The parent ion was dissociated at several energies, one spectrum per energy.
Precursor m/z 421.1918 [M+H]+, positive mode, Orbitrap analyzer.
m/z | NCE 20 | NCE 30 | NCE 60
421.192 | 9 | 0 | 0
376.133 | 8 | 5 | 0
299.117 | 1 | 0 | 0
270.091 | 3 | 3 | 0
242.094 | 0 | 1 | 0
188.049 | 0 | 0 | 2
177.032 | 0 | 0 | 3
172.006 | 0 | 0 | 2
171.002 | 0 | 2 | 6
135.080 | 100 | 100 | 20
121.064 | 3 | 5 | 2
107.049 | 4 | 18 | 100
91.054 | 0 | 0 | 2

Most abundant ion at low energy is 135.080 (C9H11O+); at high energy it is 107.049 (C7H7O+).
FRAGMENTS: 135.080 C9H11O+; 107.049 C7H7O+
FORMULA: C20H28N4O4S
SMILES: CCOc1ccc(CNC(=O)C2CCN(S(=O)(=O)c3cn(CC)cn3)CC2)cc1
NAME: N-[(4-ETHOXYPHENYL)METHYL]-1-[(1-ETHYL-1H-IMIDAZOL-4-YL)SULFONYL]PIPERIDINE-4-CARBOXAMIDE
